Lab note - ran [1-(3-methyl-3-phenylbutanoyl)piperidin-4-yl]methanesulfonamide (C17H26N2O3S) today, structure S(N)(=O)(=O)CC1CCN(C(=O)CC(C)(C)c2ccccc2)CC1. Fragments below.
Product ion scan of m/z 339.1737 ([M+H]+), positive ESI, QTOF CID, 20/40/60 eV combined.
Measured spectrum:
91.055;42.7,98.097;5.7,119.087;47.2,162.059;2.8,179.085;32.0,205.064;2.6,221.096;6.5,339.174;100.0
